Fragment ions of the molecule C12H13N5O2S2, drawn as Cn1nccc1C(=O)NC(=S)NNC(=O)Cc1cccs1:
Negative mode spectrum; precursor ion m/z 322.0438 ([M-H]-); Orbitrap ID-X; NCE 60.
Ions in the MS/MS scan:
41.9979 (35) "CNO-"
54.0342 (53)
57.9750 (264)
81.0450 (129)
122.9900 (31)
149.0456 (1000)
165.0114 (51) "C5H3N5S-"
